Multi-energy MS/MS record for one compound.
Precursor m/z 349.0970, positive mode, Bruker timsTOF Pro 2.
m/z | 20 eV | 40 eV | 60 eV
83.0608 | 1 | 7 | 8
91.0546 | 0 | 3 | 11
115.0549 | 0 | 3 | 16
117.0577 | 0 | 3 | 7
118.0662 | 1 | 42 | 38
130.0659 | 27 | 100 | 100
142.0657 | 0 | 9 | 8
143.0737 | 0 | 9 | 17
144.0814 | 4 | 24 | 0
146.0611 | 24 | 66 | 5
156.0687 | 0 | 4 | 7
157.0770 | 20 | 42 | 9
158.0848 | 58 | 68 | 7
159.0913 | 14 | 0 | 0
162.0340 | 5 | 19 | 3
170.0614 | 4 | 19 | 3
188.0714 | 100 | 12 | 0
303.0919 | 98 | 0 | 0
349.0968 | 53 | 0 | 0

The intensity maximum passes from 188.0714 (C11H10NO2+) at low energy to 130.0659 (C9H8N+) at high energy.
ADDUCT	[M+H]+
FRAGMENTS	303.0919 C14H15N4O2S+; 188.0714 C11H10NO2+; 170.0614 C11H8NO+; 158.0848 C10H10N2+; 157.0770 C10H9N2+; 144.0814 C10H10N+; 143.0737 C10H9N+; 130.0659 C9H8N+
FORMULA	C15H16N4O4S
SMILES	Cn1nccc1S(=O)(=O)NC(Cc1c[nH]c2ccccc12)C(=O)O
